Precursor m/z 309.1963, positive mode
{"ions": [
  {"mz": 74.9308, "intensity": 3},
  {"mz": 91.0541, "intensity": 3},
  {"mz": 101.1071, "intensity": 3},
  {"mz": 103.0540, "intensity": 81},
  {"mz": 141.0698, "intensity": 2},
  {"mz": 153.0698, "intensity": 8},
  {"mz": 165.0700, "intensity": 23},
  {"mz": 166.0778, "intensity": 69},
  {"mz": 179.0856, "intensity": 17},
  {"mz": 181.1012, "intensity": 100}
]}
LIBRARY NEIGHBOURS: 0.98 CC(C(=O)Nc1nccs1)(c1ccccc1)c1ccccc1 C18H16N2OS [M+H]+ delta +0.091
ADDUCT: [M+H]+
FORMULA: C20H24N2O
FRAGMENTS: 181.1012 C14H13+, 179.0856 C14H11+, 166.0778 C13H10+, 165.0700 C13H9+, 103.0540 C8H7+
SMILES: CN1CCN(C(=O)C(C)(c2ccccc2)c2ccccc2)CC1
INSTRUMENT: Orbitrap ID-X
COLLISION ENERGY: 60% (normalized)
